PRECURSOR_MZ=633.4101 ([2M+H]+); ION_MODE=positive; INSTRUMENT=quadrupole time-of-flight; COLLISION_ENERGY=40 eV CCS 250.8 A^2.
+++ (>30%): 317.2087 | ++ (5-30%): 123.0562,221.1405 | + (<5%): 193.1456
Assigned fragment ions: 317.2087 C16H25N6O+, 221.1405 C11H17N4O+, 123.0562 C6H7N2O+
Formula: C16H24N6O
Calc. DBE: 8
Substructure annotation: amide; piperidine; pyrazole
What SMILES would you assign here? Cc1c(C(=O)N2CCC(c3nncn3C(C)C)CC2)cnn1C
